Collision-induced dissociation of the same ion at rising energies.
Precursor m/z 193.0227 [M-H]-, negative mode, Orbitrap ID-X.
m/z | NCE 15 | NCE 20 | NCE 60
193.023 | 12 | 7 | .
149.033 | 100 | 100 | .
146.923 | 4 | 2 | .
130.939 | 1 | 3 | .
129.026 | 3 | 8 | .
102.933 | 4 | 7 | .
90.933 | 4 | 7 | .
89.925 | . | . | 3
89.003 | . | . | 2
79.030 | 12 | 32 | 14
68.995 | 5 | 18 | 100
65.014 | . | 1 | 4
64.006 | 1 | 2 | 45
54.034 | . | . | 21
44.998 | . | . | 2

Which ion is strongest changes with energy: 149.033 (C5H4F3N2-) at the low end, 68.995 (CF3-) at the high end.
{"formula": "C6H5F3N2O2", "smiles": "Cn1nc(C(F)(F)F)cc1C(=O)O"}
